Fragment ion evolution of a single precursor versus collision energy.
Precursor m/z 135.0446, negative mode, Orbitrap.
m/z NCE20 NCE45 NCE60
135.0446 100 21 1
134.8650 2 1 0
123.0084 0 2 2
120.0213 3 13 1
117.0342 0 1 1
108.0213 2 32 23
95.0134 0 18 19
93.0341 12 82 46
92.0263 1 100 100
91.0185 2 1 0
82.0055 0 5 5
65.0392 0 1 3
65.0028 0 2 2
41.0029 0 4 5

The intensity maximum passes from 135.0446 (C8H7O2-) at low energy to 92.0263 (C6H4O-) at high energy.
1. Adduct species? [M-H]-
2. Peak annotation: 120.0213 C7H4O2-, 93.0341 C6H5O-, 92.0263 C6H4O-
3. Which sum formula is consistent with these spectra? C8H8O2
4. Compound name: 4'-Hydroxyacetophenone
5. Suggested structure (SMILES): CC(=O)c1ccc(O)cc1
6. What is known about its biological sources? Picea abies, Dysoxylum lenticellare and 46 more
